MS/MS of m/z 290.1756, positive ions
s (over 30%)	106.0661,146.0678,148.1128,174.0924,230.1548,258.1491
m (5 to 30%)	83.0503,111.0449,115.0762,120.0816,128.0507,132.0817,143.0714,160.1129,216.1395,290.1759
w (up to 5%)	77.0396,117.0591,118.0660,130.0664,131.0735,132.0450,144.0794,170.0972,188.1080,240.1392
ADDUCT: [M+H]+
FORMULA: C17H23NO3
FRAGMENTS: 258.1491 C16H20NO2+, 230.1548 C15H20NO+, 148.1128 C10H14N+
SMILES: COC(=O)CCCCC(=O)N1CCC(C)c2ccccc21
NAME: methyl 6-(4-methyl-1,2,3,4-tetrahydroquinolin-1-yl)-6-oxohexanoate
INSTRUMENT: Bruker timsTOF Pro 2
COLLISION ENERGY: 20/40/60 eV combined
CCS: 167.5
